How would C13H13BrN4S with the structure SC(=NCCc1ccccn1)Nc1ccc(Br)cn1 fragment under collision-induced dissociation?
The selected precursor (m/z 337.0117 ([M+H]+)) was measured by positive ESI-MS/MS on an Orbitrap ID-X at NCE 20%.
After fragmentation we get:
strong (>30%): 123.092 214.928
medium (5-30%): 106.065 165.048
weak (<5%): 172.971
